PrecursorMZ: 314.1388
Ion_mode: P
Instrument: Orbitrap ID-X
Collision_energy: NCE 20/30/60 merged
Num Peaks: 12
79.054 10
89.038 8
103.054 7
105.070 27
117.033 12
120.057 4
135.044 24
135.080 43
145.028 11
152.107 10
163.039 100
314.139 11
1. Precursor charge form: [M+H]+
2. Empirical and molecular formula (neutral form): C18H19NO4
3. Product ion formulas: 163.039 C9H7O3+; 152.107 C9H14NO+; 145.028 C9H5O2+; 135.080 C9H11O+; 135.044 C8H7O2+; 117.033 C8H5O+; 105.070 C8H9+; 79.054 C6H7+
4. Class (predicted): Benzenoids / Phenols
5. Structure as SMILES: COc1ccc(CCNC(=O)C=Cc2ccc(O)c(O)c2)cc1
6. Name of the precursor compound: N-Caffeoyl O-methyltyramine
